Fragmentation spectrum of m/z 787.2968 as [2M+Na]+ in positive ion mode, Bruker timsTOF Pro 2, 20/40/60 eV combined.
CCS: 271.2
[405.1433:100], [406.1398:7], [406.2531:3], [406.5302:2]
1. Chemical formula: C21H22N2O5
2. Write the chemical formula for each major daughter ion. 405.1433 C21H22N2NaO5+
